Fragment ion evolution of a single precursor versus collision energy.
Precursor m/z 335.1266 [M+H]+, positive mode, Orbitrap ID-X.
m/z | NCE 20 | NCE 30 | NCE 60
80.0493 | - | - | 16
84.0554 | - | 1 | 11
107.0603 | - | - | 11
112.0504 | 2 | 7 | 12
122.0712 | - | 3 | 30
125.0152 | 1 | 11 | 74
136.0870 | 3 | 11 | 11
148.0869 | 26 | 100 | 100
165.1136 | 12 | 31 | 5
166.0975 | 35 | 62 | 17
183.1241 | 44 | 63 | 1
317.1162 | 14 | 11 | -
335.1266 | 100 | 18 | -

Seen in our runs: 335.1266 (C16H20ClN4O2+) tops the low-energy scan, 148.0869 (C8H10N3+) tops the high-energy scan.
- Product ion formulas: 317.1162 C16H18ClN4O+; 183.1241 C8H15N4O+; 166.0975 C8H12N3O+; 165.1136 C8H13N4+; 148.0869 C8H10N3+; 136.0870 C7H10N3+; 125.0152 C7H6Cl+; 122.0712 C6H8N3+
- Top-ranked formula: C16H19ClN4O2
- Please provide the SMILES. Cc1nc(C2CCC(CNC(=O)Cc3ccccc3Cl)O2)n[nH]1
